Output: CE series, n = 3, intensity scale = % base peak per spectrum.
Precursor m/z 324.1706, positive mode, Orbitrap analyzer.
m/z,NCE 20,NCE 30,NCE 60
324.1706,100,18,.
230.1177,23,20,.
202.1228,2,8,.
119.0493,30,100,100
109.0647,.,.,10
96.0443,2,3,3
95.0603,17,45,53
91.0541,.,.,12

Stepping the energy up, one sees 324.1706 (C19H22N3O2+) lose its lead to 119.0493 (C8H7O+).
Which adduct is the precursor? [M+H]+
What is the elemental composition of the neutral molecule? C19H21N3O2
Write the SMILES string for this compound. c1cc(C(=O)N2CCCC(C(=O)Nc3ccncc3)C2)ccc1C
